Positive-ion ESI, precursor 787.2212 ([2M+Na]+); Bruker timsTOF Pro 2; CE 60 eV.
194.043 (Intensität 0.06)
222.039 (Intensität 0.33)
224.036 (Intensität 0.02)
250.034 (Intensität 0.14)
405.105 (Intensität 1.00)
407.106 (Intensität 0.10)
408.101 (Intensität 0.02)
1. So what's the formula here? C21H19FN2O2S
2. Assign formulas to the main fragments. 194.043 C10H9FNS+
3. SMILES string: Cc1sc(=O)n(CC(=O)N2CCCc3ccccc32)c1-c1ccc(F)cc1
